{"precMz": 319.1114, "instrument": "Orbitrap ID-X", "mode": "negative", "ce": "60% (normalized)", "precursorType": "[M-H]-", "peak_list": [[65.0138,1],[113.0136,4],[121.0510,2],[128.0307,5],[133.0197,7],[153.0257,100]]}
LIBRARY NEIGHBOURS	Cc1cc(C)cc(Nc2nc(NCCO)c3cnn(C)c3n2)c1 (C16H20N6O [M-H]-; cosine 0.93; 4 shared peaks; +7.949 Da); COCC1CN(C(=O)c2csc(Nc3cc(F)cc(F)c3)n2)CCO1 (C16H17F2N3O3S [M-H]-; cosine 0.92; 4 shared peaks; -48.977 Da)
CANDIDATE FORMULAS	C14H14F2N6O (-3.2 ppm), C24H16O (-4.5 ppm), C16H17FN2O4 (+4.5 ppm), C9H20N8OS2 (-4.6 ppm); 29 CHNOPSFCl formulas within 5 ppm
FORMULA	C14H14F2N6O
PRECURSOR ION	C14H13F2N6O-
SMILES	Cn1ncc2c(NCCO)nc(Nc3ccc(F)c(F)c3)nc21
